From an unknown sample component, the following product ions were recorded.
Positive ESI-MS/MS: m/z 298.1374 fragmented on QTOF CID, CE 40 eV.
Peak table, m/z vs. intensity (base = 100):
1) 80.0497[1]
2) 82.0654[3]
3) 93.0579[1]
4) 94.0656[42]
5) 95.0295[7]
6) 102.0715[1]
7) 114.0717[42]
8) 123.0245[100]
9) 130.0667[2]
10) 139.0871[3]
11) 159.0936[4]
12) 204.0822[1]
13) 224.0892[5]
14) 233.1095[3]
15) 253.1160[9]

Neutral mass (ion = [M+H]+): 298.1374 - 1.0073 = 297.1301 Da.
My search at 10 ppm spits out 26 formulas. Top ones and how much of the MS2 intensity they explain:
C14H20FN3OS -3.3 ppm, 100%
C14H17F2N3O2 +4.2 ppm, 100%
C17H16FN3O +8.0 ppm, 100%
Coverage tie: C14H17F2N3O2 and C17H16FN3O. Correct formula C14H17F2N3O2, mass error +4.2 ppm, RDBE 7.
Can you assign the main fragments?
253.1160 C13H15F2N2O+, loss of formamide (or NH3 + CO) (CH3NO)
123.0245 C7H4FO+, loss of C7H14FN3O
114.0717 C6H9FN+, loss of C8H9FN2O2
95.0295 C6H4F+, loss of C8H14FN3O2
94.0656 C6H8N+, loss of C8H10F2N2O2
Substructures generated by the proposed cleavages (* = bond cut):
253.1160 *CN1CC(F)CC1CNC(=O)c1ccccc1F
123.0245 *C(=O)c1ccccc1F
114.0717 *CC1CC(F)CN1C*
95.0295 *c1ccccc1F
Name: N-{[(2S,4S)-1-(carbamoylmethyl)-4-fluoropyrrolidin-2-yl]methyl}-2-fluorobenzamide; Formula: C14H17F2N3O2; SMILES: NC(=O)CN1CC(F)CC1CNC(=O)c1ccccc1F
